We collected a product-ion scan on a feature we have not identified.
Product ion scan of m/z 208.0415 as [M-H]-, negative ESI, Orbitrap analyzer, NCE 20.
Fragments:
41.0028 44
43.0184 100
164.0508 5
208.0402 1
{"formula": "C10H8FNO3", "smiles": "O=C(O)C1CC(c2cccc(F)c2)=NO1"}
